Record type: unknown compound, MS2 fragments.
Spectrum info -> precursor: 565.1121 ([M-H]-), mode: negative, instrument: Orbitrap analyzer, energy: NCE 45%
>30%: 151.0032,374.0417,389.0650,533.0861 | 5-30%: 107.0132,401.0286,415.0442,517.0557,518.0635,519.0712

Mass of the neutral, [M-H]- basis: 565.1121 + 1.0073 = 566.1194 Da
At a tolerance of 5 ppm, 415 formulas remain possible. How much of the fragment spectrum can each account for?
C29H22N6O3S2 -0.2 ppm, 58%
C23H21F3N6O6S -0.3 ppm, 70%
C22H24Cl2N8O6 -0.4 ppm, 70%
C18H27N6O11PS -0.4 ppm, 70%
C32H22O10 -3.4 ppm, 96%
On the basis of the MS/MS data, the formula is C32H22O10 (-3.4 ppm; 22 rings and double bonds).
So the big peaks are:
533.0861 C31H17O9-, loss of methanol (CH4O)
519.0712 C30H15O9-, loss of C2H6O
518.0635 C30H14O9-, loss of C2H7O
517.0557 C30H13O9-, loss of C2H8O
415.0442 C23H11O8-, loss of C9H10O2
151.0032 C7H3O4-, loss of C25H18O6; flavonoid A-ring RDA ion (1,3A-)
Which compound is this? Isoginkgetin, C32H22O10, SMILES COc1ccc(-c2cc(=O)c3c(O)cc(O)c(-c4cc(-c5cc(=O)c6c(O)cc(O)cc6o5)ccc4OC)c3o2)cc1.
Class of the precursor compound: Flavonoids / Biflavonoids and polyflavonoids
